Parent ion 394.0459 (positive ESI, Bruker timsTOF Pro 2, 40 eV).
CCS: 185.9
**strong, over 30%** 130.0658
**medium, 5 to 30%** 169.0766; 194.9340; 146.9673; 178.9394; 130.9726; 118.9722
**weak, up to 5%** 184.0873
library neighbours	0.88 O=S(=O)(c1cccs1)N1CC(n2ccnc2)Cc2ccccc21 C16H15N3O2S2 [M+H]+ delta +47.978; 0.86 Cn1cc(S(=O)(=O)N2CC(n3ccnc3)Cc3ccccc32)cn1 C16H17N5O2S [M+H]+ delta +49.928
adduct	[M+H]+
candidate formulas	C20H9F2N3O2S (+0.7 ppm), C9H12ClF4N7O2S (-3.0 ppm), C17H16ClN3O2S2 (+3.5 ppm), C16H9F2N3O7 (-5.7 ppm); 207 CHNOPSFCl formulas within 10 ppm
formula	C17H16ClN3O2S2
precursor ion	C17H17ClN3O2S2+
rdbe	11
groups	aniline nitrogen, sulfonamide, benzene ring, thiophene, imidazole, aryl chloride
smiles	Cc1cc(S(=O)(=O)N2CC(n3ccnc3)Cc3ccccc32)sc1Cl
name	1-[(5-chloro-4-methylthiophen-2-yl)sulfonyl]-3-(1H-imidazol-1-yl)-1,2,3,4-tetrahydroquinoline
